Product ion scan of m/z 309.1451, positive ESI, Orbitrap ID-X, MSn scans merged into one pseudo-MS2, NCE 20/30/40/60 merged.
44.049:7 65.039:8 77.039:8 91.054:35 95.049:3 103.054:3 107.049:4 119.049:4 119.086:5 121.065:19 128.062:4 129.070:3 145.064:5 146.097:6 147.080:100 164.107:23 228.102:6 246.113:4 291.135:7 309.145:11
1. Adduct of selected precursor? [M+H-H2O]+
2. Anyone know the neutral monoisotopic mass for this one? 326.1478
3. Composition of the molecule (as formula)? C15H22N2O6
4. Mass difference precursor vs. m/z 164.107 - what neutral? C5H7NO4
5. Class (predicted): Organic acids and derivatives > Carboxylic acids and derivatives > Amino acids, peptides, and analogues
6. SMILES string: CC(NC(=O)C(N)CC(O)C(=O)O)C(O)C12CC1CC=CC2=O
